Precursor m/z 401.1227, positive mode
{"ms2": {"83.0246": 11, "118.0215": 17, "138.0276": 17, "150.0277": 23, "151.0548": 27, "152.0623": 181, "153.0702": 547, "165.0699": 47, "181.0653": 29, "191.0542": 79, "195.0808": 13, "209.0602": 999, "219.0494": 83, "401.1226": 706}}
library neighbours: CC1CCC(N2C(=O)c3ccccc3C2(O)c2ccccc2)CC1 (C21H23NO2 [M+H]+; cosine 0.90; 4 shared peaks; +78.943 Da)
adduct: [M+H]+
formula: C20H15F3N4O2
fragments: 219.0494 C7H6F3N4O+, 209.0602 C14H9O2+, 191.0542 C6H6F3N4+, 165.0699 C13H9+, 153.0702 C12H9+
groups: amide, benzene ring, furan, trifluoromethyl
smiles: Cc1c(C(=O)N2CCn3c(nnc3C(F)(F)F)C2)oc2c1ccc1ccccc12
instrument: Bruker timsTOF Pro 2
collision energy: 20/40/60 eV combined
ccs: 193.5
